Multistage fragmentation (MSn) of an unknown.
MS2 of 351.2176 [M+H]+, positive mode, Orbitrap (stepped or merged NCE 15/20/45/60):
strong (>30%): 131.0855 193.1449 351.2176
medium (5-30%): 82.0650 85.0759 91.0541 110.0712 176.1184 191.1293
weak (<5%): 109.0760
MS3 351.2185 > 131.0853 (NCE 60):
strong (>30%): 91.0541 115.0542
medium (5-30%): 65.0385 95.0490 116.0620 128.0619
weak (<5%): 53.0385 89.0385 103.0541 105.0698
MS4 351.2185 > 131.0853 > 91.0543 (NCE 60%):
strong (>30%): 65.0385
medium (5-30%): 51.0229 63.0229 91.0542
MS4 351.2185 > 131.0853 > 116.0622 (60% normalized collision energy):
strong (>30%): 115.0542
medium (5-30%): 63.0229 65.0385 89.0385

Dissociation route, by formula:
C21H27N4O+ -(C11H16N4O)-> C10H11+ -(C3H4)-> C7H7+
C21H27N4O+ -(C11H16N4O)-> C10H11+ -(CH3)-> C9H8+
- Molecular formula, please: C21H26N4O
- In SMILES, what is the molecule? C1CCc2ccc(CC(=O)N3CCC(c4nnc5n4CCC5)CC3)cc21
